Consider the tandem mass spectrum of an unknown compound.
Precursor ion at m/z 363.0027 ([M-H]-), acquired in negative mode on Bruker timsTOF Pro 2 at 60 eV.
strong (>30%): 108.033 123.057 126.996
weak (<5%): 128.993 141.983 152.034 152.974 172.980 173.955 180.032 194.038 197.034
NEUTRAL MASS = 364.0096
PRECURSOR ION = C13H10ClF2N2O4S-
FRAGMENTS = 126.996 C6H4ClO-; 123.057 C6H7N2O-; 108.033 C5H4N2O-
FORMULA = C13H11ClF2N2O4S
RDBE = 8
GROUPS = aniline nitrogen, sulfonamide, benzene ring, pyridine, aryl chloride
SMILES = Cn1cccc(NS(=O)(=O)c2ccc(OC(F)F)c(Cl)c2)c1=O
